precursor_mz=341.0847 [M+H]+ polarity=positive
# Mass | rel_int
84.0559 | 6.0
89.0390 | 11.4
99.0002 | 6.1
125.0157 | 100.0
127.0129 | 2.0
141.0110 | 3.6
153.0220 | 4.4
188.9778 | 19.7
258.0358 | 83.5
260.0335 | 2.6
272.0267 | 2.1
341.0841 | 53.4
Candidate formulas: C14H19F3O2S2 (-1.3 ppm), C14H11F3N4O3 (-2.7 ppm), C14H17ClN4O2S (+4.0 ppm), C10H19F3O7S (-8.6 ppm); 107 CHNOPSFCl formulas within 10 ppm. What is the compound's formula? C14H17ClN4O2S. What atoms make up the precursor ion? C14H18ClN4O2S+. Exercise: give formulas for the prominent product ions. 258.0358 C11H13ClNO2S+; 188.9778 C7H6ClO2S+; 125.0157 C7H6Cl+; 89.0390 C7H5+; 84.0559 C3H6N3+. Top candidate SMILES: Cc1cccc(Cl)c1S(=O)(=O)N1CCCC1c1nncn1C. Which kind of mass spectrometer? Bruker timsTOF Pro 2. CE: stepped 20/40/60 eV. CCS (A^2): 169.5.
